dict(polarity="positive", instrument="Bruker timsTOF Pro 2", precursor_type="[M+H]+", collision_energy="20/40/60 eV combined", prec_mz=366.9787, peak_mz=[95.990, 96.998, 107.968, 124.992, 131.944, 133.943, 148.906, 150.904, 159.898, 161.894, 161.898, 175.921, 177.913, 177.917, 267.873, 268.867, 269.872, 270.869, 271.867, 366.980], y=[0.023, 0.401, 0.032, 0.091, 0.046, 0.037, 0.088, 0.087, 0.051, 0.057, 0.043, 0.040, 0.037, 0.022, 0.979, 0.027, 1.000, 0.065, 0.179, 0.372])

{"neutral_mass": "365.9707", "formula": "C11H15BrN2O3S2", "groups": "amide; sulfonamide; thiophene; aryl bromide", "smiles": "C=C(C)CN(CC)C(=O)c1cc(S(N)(=O)=O)c(Br)s1", "name": "5-bromo-N-ethyl-N-(2-methylprop-2-en-1-yl)-4-sulfamoylthiophene-2-carboxamide"}
